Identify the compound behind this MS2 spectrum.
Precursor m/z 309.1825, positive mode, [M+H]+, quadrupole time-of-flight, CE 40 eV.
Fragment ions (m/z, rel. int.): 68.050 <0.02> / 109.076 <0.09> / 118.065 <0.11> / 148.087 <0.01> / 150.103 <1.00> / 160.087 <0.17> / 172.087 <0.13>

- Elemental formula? C17H20N6
- Suggested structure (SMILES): Cc1nc(C)c(C)c(NCc2nnc(-c3ccccc3)n2C)n1
